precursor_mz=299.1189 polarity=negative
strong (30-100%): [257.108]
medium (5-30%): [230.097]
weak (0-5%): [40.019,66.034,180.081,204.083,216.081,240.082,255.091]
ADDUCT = [M-H]-
FORMULA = C20H16N2O
FRAGMENTS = 257.108 C18H13N2-; 255.091 C18H11N2-
SMILES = CC(=O)Nc1ccccc1-c1cccc2c1[nH]c1ccccc12
NAME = GeA-69
INSTRUMENT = Orbitrap ID-X
COLLISION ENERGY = NCE 60
